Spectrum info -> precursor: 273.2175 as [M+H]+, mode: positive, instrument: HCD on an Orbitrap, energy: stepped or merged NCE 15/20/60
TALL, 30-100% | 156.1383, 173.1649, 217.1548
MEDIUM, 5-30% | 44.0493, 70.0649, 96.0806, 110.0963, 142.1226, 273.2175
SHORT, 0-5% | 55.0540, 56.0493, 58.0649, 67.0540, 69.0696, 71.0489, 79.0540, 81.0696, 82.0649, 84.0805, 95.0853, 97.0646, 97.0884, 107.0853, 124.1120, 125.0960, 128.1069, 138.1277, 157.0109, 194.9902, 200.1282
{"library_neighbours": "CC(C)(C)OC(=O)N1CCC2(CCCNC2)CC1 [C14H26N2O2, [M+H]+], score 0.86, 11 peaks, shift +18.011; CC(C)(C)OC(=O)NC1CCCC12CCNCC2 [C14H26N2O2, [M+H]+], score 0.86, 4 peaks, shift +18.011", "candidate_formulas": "C14H28N2O3 (+0.8 ppm)", "formula": "C14H28N2O3", "rdbe": "2", "smiles": "CN(C(=O)OC(C)(C)C)C(CN)CC1CCCOC1"}
